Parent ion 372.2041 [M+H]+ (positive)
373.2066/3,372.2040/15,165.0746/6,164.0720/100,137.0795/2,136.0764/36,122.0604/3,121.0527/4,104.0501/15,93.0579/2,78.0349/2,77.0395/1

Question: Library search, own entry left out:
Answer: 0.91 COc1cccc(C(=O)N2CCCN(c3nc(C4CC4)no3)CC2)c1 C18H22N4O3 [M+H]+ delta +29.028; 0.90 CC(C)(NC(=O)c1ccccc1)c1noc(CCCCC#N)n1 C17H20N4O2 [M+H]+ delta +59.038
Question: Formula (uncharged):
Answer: C19H25N5O3
Question: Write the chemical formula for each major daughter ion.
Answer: 164.0720 C9H10NO2+, 136.0764 C8H10NO+, 122.0604 C7H8NO+, 121.0527 C5H5N4+, 104.0501 C7H6N+
Question: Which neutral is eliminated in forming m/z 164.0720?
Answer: C10H16N4O
Question: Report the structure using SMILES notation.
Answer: COc1cccc(CCC(=O)N2CCC(C3CC3)C2c2n[nH]c(=O)n2C)n1
Question: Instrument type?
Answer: Bruker timsTOF Pro 2
Question: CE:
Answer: stepped 20/40/60 eV
Question: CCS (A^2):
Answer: 183.1
